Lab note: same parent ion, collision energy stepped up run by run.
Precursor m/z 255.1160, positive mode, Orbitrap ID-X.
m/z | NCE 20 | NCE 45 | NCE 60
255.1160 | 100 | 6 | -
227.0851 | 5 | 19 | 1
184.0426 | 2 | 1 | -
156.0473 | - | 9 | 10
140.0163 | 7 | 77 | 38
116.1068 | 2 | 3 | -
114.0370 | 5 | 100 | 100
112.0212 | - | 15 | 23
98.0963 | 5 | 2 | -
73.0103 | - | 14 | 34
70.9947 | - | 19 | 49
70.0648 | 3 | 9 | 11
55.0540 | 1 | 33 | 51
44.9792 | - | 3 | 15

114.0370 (C5H8NS+) becomes the base peak at high energy, while 255.1160 (C12H19N2O2S+) holds that role at low energy.
{"adduct": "[M+H]+", "fragments": "227.0851 C10H15N2O2S+; 140.0163 C6H6NOS+; 114.0370 C5H8NS+; 112.0212 C5H6NS+; 70.0648 C4H8N+; 55.0540 C4H7+", "formula": "C12H18N2O2S", "smiles": "Cc1nc(C)c(C(=O)N(CCO)C2CCC2)s1"}
